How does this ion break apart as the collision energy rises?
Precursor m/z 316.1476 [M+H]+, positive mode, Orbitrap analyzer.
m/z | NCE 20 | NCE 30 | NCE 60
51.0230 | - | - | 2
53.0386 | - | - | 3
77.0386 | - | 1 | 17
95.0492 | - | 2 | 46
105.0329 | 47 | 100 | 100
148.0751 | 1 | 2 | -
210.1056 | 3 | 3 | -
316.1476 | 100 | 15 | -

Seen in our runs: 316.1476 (C17H22N3OS+) tops the low-energy scan, 105.0329 (C7H5O+) tops the high-energy scan.
{"fragments": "105.0329 C7H5O+; 77.0386 C6H5+", "formula": "C17H21N3OS", "smiles": "CC(C)c1cnc(N2CCN(C(=O)c3ccccc3)CC2)s1"}
